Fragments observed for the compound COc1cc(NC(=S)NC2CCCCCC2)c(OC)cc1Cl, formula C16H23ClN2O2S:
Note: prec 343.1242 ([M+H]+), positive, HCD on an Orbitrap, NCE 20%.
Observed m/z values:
+++ > 30 % at m/z 188.047 [C8H11ClNO2+], 343.124 [C16H24ClN2O2S+].
++ 5–30 % at m/z 97.101 [C7H13+], 114.128 [C7H16N+], 247.030 [C9H12ClN2O2S+].
+ ≤ 5 % at m/z 173.024 [C7H8ClNO2+].
